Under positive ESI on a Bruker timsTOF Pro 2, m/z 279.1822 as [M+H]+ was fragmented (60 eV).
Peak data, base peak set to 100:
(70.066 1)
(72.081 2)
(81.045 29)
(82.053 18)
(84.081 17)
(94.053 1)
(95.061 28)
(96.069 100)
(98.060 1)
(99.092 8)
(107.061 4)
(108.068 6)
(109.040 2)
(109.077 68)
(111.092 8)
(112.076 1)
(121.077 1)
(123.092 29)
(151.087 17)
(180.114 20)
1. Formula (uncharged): C14H22N4O2
2. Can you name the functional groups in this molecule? amide, pyrrolidine, imidazole
3. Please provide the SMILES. CCCc1nccn1CC(=O)NCC(=O)N1CCCC1
